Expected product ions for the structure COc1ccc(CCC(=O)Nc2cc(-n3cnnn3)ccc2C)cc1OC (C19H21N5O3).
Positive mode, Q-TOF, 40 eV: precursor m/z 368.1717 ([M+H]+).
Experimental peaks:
MAJOR: 151.076
MODERATE: 148.087 107.049 133.064
MINOR: 108.057 147.080 136.052 137.060 106.066 135.045 91.055 193.086
